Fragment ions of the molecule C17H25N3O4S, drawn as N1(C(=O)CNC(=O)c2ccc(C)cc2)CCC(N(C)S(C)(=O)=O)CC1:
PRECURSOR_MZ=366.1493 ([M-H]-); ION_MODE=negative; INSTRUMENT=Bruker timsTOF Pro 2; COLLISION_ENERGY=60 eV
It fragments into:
strong (>30%): 78.986 92.989 108.013
medium (5-30%): 63.962 130.066
weak (<5%): 119.051
